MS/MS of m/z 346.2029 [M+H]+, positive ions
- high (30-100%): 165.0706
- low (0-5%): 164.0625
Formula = C21H23N5
Precursor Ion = C21H24N5+
Fragments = 165.0706 C13H9+
Smiles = Cn1cnnc1CN1CCN(C2c3ccccc3-c3ccccc32)CC1
Name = 1-(9H-fluoren-9-yl)-4-[(4-methyl-4H-1,2,4-triazol-3-yl)methyl]piperazine
Instrument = Bruker timsTOF Pro 2
Collision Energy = 60 eV
Ccs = 179.5
